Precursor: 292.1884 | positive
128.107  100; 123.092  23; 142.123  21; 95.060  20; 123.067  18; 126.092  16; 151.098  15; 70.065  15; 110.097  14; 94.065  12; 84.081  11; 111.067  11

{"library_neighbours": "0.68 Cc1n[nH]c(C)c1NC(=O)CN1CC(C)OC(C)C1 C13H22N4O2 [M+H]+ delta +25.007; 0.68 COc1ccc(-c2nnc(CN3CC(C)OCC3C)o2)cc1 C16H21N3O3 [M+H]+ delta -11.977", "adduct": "[M+H]+", "formula": "C13H21N7O", "fragments": "142.123 C8H16NO+; 128.107 C7H14NO+; 126.092 C7H12NO+; 123.092 C7H11N2+; 70.065 C4H8N+", "smiles": "CC1CN(CCCNc2ccc3nnnn3n2)CC(C)O1", "instrument": "Bruker timsTOF Pro 2", "collision_energy": "stepped 20/40/60 eV", "ccs": "163.5"}
